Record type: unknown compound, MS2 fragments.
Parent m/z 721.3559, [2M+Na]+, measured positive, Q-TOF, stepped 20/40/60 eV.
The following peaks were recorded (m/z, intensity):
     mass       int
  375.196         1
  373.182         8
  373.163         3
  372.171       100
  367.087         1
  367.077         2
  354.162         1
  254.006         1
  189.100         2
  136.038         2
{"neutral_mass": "349.1824", "precursor_ion": "C36H54N6NaO4S2+", "fragments": "372.171 C18H27N3NaO2S+", "formula": "C18H27N3O2S", "rdbe": "7", "groups": "amide, piperidine, thiazole", "smiles": "CCC(=O)N1CCCCC1C(=O)NC(C)c1nc2c(s1)CCCC2", "name": "1-propanoyl-N-[1-(4,5,6,7-tetrahydro-1,3-benzothiazol-2-yl)ethyl]piperidine-2-carboxamide"}
